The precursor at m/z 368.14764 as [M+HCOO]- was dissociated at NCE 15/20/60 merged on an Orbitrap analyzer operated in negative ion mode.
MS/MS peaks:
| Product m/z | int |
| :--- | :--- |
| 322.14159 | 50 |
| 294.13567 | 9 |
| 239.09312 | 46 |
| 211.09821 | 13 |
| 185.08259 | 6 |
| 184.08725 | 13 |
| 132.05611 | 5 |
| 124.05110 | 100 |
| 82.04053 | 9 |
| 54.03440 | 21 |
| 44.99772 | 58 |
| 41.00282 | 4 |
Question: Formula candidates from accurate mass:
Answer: C16H17N7O (-0.1 ppm), C14H26ClNO5 (-1.6 ppm), C15H21F4NO2 (-4.3 ppm); 18 CHNOPSFCl formulas within 5 ppm
Question: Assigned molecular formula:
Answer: C16H17N7O
Question: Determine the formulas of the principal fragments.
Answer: 322.14159 C16H16N7O-, 239.09312 C13H11N4O-, 124.05110 C5H6N3O-
Question: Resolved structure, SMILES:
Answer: C1N(c2cc(C)nc(-c3ccccn3)n2)CC1(O)c1cnnn1C
